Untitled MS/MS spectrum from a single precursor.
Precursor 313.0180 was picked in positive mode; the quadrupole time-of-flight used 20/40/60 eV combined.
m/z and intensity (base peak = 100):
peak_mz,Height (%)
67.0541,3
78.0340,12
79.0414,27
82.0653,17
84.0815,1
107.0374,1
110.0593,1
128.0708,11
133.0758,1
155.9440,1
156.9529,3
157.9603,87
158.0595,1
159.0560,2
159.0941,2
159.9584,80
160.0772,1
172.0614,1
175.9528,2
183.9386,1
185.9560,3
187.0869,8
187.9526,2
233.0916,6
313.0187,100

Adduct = [M+H]+
Formula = C12H13BrN2O3
Smiles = O=C(O)C1CCN(C(=O)c2ccncc2Br)CC1
